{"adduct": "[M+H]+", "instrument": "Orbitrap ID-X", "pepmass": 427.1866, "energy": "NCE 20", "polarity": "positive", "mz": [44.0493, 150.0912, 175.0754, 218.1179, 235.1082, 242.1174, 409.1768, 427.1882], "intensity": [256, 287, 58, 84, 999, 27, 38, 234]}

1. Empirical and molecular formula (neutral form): C23H26N2O6
2. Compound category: Organoheterocyclic compounds > Piperidines > Phenylpiperidines
3. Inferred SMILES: COc1ccc(N2CC(CN3CCC(O)(c4ccc5c(c4)OCO5)CC3)OC2=O)cc1
4. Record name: Panamesine
